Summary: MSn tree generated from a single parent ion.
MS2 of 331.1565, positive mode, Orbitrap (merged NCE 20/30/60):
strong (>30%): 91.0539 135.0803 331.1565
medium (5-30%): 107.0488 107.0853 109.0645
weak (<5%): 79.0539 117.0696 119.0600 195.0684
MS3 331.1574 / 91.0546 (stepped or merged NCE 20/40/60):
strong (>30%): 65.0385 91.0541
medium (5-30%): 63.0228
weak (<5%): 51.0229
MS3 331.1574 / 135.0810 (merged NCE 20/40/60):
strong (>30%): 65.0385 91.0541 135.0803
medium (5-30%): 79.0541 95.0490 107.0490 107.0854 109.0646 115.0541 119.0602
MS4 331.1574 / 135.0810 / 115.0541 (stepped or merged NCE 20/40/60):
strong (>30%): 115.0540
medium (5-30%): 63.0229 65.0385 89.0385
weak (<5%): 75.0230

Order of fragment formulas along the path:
C19H24ClN2O+, minus C12H17ClN2O gives C7H7+
C19H24ClN2O+, minus C10H13ClN2 gives C9H11O+, minus H4O gives C9H7+
adduct	[M+H]+
formula	C19H23ClN2O
name	1-(4-chlorophenyl)-4-(2-ethoxybenzyl)piperazine
smiles	CCOc1ccccc1CN1CCN(c2ccc(Cl)cc2)CC1
